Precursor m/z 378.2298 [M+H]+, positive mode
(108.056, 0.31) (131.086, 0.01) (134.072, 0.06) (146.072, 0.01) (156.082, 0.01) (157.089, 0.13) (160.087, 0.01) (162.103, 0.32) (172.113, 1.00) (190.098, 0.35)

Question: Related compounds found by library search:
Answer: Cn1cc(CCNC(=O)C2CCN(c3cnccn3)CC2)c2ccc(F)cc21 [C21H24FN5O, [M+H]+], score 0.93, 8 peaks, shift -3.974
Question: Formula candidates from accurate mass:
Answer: C22H27N5O (+2.6 ppm), C18H35NO5S (-2.8 ppm), C16H29F2N5O3 (-3.5 ppm), C13H30F3N5O4 (-6.5 ppm); 31 CHNOPSFCl formulas within 10 ppm
Question: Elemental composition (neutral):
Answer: C22H27N5O
Question: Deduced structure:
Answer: C1CN(c2cnccn2)CCC1C(=O)NCCc1cn(C)c2cc(C)ccc12
Question: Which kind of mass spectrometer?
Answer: Bruker timsTOF Pro 2
Question: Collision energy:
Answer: 40 eV
Question: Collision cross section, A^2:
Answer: 181.6
